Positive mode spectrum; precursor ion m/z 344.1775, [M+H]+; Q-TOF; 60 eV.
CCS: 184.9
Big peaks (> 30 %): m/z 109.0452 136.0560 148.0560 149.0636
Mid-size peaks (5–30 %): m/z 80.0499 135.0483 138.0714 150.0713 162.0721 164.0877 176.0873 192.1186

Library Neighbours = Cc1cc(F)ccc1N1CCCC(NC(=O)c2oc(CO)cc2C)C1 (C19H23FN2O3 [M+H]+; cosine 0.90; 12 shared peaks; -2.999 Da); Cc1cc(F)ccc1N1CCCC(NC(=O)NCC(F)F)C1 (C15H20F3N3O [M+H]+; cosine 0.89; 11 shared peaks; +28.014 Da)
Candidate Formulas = C19H22FN3O2 (+1.8 ppm), C9H20F3N9O2 (+3.0 ppm), C14H20F3N7 (-8.8 ppm); 44 CHNOPSFCl formulas within 10 ppm
Formula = C19H22FN3O2
Fragments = 192.1186 C12H15FN+, 164.0877 C10H11FN+, 149.0636 C9H8FN+, 148.0560 C9H7FN+, 136.0560 C8H7FN+, 135.0483 C8H6FN+, 109.0452 C7H6F+, 80.0499 C5H6N+
Diagnostic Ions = 109.0452 = fluorobenzyl
Smiles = Cc1cc(F)ccc1N1CCCC(NC(=O)c2ccn(C)c(=O)c2)C1
